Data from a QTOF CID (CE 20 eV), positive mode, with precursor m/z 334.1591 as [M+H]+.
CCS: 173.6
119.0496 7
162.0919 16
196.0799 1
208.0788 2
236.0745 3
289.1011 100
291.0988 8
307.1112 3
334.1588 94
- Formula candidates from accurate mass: C25H19N (+0.2 ppm), C17H23N3O2S (+2.2 ppm), C10H26ClFN5O2P (+6.5 ppm), C15H22F3N3S (+9.5 ppm); 47 CHNOPSFCl formulas within 10 ppm
- Composition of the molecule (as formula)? C17H23N3O2S
- Fragment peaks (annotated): 289.1011 C15H17N2O2S+, 162.0919 C10H12NO+, 119.0496 C8H7O+
- What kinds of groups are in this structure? amide, thioether, benzene ring
- Structural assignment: CN(C)C(=O)c1cccc(CSCc2nc(C(C)(C)C)no2)c1
